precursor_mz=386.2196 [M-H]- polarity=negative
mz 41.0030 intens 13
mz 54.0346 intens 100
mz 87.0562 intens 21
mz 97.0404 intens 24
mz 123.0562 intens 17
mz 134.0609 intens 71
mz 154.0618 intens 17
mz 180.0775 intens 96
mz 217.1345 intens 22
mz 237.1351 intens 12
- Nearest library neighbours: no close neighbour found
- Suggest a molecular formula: C20H29N5O3
- Major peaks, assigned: 237.1351 C11H17N4O2-, 217.1345 C13H17N2O-, 180.0775 C8H10N3O2-, 154.0618 C6H8N3O2-, 134.0609 C8H8NO-, 123.0562 C6H7N2O-, 97.0404 C4H5N2O-, 54.0346 C3H4N-
- Structural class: Diazinanes / Piperazines
- Molecule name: urapidil
- Deduced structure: COc1ccccc1N1CCN(CCCNc2cc(=O)n(C)c(=O)n2C)CC1
- Which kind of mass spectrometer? Orbitrap ID-X
- CE: NCE 60%
